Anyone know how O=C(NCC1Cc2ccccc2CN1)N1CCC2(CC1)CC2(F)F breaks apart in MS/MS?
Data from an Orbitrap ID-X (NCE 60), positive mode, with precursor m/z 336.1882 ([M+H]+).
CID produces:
146.096 26
144.080 21
129.069 16
119.049 20
117.070 25
105.069 100
91.054 17
85.039 47
